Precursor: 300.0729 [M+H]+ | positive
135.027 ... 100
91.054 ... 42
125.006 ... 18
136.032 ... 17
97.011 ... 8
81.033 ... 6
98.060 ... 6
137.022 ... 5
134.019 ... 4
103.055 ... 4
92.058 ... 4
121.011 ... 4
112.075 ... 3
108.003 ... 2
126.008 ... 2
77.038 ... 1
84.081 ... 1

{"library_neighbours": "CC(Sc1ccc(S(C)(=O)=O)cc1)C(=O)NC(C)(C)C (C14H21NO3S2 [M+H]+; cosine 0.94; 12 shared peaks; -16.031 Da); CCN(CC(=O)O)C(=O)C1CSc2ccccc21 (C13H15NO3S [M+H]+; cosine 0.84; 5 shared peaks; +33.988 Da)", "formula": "C13H17NO3S2", "fragments": "135.027 C8H7S+; 134.019 C8H6S+; 125.006 C6H5OS+; 112.075 C6H10NO+; 98.060 C5H8NO+; 97.011 C5H5S+; 81.033 C5H5O+", "name": "2-[(4-methanesulfonylphenyl)sulfanyl]-N-(prop-2-en-1-yl)propanamide", "smiles": "C=CCNC(=O)C(C)Sc1ccc(S(C)(=O)=O)cc1", "instrument": "Bruker timsTOF Pro 2", "collision_energy": "60 eV", "ccs": "166.0"}
